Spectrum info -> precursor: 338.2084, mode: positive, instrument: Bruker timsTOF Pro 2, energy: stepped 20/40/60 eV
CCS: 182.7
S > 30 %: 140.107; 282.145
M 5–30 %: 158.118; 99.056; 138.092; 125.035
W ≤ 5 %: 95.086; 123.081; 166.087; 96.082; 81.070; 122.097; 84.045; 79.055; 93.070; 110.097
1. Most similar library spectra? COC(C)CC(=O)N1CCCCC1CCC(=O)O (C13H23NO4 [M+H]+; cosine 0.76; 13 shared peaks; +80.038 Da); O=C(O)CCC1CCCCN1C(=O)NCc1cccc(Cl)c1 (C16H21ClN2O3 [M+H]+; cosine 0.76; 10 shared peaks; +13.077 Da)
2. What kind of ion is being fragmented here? [M+H]+
3. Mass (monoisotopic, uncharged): 337.2002
4. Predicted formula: C17H27N3O4
5. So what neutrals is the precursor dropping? C4H8 (butene) to 282.145
6. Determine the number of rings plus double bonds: 6
7. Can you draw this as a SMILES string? Cc1cc(NC(=O)N2CCCCC2CCC(=O)OC(C)(C)C)no1
